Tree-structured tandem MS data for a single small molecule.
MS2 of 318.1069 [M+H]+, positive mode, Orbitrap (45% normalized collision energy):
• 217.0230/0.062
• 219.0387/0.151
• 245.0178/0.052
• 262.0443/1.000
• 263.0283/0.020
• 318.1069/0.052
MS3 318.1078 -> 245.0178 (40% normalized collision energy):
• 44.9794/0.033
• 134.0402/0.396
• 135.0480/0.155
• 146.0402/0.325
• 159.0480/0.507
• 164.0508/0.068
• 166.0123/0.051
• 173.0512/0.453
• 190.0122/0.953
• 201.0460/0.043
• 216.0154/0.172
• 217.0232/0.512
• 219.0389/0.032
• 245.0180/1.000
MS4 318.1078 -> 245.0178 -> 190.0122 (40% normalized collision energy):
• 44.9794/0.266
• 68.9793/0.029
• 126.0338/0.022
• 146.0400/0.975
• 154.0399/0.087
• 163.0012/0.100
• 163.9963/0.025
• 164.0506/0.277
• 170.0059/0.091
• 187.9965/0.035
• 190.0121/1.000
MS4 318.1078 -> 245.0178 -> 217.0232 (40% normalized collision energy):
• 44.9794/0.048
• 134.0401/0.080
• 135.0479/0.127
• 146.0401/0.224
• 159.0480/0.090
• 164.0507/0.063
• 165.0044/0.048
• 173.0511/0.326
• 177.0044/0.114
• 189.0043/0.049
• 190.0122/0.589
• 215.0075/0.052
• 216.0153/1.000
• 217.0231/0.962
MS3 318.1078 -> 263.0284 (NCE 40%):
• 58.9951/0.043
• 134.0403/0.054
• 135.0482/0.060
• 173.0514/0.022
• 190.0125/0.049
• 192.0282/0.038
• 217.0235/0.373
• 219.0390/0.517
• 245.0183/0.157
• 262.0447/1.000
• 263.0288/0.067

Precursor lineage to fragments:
C16H17FN3OS+ -(C4H11N)-> C12H6FN2OS+ -(C2HNO)-> C10H5FNS+
C16H17FN3OS+ -(C4H11N)-> C12H6FN2OS+ -(CO)-> C11H6FN2S+
C16H17FN3OS+ -(CH10FN)-> C15H7N2OS+
{"formula": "C16H16FN3OS", "smiles": "CC(C)(C)NC(=O)c1csc2nc(-c3ccc(F)cc3)cn12"}
